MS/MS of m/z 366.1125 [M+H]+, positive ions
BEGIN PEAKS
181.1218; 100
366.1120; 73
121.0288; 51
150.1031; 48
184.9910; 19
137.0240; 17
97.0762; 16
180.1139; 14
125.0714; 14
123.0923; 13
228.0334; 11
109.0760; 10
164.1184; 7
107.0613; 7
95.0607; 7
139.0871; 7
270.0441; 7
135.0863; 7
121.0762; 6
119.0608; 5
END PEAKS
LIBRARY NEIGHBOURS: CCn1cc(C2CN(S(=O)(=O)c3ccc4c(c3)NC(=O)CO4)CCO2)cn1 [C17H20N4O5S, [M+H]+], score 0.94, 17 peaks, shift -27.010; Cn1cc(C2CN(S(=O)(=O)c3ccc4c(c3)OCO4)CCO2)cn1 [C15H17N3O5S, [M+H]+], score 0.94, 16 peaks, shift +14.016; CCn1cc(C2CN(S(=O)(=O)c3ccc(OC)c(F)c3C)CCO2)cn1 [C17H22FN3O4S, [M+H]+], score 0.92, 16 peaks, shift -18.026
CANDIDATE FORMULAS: C16H16F5NO3 (+0.5 ppm), C16H19N3O5S (+1.9 ppm), C21H16FNO4 (-3.0 ppm), C19H15F4NO2 (+3.6 ppm), C13H20ClF4NO4 (+9.7 ppm); 110 CHNOPSFCl formulas within 10 ppm
FORMULA: C16H19N3O5S
SMILES: CCn1cc(C2CN(S(=O)(=O)c3ccc4c(c3)OCO4)CCO2)cn1
INSTRUMENT: Bruker timsTOF Pro 2
COLLISION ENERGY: stepped 20/40/60 eV
CCS: 183.8
